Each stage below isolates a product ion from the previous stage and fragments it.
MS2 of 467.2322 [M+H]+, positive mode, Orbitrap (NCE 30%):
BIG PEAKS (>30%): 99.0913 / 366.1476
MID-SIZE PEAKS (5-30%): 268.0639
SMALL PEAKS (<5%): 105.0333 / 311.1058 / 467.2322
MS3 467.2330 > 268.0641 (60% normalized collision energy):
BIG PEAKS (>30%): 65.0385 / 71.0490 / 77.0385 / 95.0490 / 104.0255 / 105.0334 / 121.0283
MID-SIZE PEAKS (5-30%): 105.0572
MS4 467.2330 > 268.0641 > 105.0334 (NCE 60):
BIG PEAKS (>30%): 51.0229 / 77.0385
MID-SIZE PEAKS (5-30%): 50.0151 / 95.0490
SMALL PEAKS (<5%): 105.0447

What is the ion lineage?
C22H35N4O5S+ -(C10H21N3O)-> C12H14NO4S+ -(C5H9NO3S)-> C7H5O+
FORMULA	C22H34N4O5S
SMILES	CCC(C)NC(=O)CN1CCN(C(=O)c2ccc(S(=O)(=O)NCC3CCCO3)cc2)CC1
